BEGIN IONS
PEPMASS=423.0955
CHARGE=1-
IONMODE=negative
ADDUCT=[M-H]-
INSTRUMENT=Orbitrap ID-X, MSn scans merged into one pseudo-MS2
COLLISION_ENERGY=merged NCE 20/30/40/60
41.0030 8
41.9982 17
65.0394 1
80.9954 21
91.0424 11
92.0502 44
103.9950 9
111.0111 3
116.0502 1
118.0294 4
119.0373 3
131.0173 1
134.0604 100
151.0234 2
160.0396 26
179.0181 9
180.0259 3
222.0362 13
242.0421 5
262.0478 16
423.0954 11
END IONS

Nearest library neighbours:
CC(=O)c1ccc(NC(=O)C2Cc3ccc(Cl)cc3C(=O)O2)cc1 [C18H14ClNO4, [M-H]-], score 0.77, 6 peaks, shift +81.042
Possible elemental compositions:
C19H22FN2O4PS (+1.4 ppm), C15H23Cl2FN6OS (+3.0 ppm), C13H24F3N2O6PS (-4.0 ppm), C20H16F4N2O4 (-4.3 ppm); 131 CHNOPSFCl formulas within 5 ppm
Which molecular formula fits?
C20H16F4N2O4
Identify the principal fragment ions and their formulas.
134.0604 C8H8NO-; 92.0502 C6H6N-; 80.9954 C2F3-
Inferred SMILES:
CC(=O)c1ccc(NC(=O)C(F)(F)C(F)(F)C(=O)Nc2ccc(C(C)=O)cc2)cc1
